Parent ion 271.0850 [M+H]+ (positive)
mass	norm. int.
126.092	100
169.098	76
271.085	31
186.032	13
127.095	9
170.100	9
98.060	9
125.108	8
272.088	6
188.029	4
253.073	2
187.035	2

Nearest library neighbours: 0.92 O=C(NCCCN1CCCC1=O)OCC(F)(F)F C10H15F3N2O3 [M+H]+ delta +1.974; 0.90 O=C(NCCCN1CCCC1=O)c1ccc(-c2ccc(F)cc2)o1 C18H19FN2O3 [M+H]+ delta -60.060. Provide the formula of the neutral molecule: C12H15ClN2O3. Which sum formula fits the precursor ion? C12H16ClN2O3+. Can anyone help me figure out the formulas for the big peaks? 186.032 C8H9ClNO2+, 169.098 C8H13N2O2+, 126.092 C7H12NO+. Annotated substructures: amide; lactam; furan; aryl chloride. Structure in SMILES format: O=C(NCCCN1CCCC1=O)c1ccc(Cl)o1. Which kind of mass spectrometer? Bruker timsTOF Pro 2. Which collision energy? 20 eV. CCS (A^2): 159.3.
